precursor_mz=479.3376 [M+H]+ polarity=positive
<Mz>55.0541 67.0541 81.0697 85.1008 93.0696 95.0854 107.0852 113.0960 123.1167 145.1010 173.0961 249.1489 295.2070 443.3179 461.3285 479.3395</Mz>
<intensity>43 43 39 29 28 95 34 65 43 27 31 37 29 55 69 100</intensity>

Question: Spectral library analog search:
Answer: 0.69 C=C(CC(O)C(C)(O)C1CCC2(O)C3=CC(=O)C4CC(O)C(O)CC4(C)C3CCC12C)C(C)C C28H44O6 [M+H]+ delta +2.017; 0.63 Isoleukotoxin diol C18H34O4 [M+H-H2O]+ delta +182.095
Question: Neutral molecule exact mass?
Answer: 478.3294
Question: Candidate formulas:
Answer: C29H42N4O2 (-0.9 ppm), C28H46O6 (+1.8 ppm), C26H48F2O3S (+2.3 ppm), C22H42N10S (-2.4 ppm); 30 CHNOPSFCl formulas within 5 ppm
Question: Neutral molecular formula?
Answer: C28H46O6
Question: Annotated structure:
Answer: CC(C)C(C)CC(O)C(C)(O)C1CCC2(O)C3=CC(=O)C4CC(O)C(O)CC4(C)C3CCC12C
Question: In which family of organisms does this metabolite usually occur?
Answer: Polyporaceae
Question: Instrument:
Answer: Orbitrap ID-X, MSn scans merged into one pseudo-MS2
Question: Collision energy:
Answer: NCE 20/30/40/60 merged
